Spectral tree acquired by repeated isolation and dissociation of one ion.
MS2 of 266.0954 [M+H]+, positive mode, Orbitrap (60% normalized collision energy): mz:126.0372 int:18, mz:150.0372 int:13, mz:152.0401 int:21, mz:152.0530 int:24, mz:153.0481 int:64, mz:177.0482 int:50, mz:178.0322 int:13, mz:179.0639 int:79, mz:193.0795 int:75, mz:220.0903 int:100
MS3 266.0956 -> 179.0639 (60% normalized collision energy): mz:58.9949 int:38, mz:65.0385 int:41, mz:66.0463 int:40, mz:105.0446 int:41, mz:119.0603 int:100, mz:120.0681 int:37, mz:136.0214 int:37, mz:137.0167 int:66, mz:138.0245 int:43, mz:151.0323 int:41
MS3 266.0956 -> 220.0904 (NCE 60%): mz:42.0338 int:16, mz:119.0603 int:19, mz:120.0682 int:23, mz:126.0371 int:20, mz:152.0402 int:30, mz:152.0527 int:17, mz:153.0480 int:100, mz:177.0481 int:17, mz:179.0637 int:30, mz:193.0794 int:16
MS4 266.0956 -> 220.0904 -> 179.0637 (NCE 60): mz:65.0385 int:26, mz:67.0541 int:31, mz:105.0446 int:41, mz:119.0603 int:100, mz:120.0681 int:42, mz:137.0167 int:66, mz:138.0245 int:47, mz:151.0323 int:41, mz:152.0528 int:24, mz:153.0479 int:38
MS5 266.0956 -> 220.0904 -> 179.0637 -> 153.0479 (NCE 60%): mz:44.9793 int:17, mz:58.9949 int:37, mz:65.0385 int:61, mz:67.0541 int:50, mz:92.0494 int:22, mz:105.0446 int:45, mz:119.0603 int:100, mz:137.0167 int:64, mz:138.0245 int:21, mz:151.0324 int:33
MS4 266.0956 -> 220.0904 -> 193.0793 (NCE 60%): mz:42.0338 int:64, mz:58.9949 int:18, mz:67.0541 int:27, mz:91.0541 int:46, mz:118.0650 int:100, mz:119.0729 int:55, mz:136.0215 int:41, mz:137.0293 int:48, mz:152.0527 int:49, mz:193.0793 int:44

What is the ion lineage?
C12H16N3O2S+ -(C3H5NO2)-> C9H11N2S+
C12H16N3O2S+ -(CH2O2)-> C11H14N3S+ -(C2H3N)-> C9H11N2S+ -(C2H2)-> C7H9N2S+
C12H16N3O2S+ -(CH2O2)-> C11H14N3S+ -(CHN)-> C10H13N2S+
- Molecular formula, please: C12H15N3O2S
- In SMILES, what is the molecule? Cc1nc(NC(C)C(=O)O)c2c(C)c(C)sc2n1
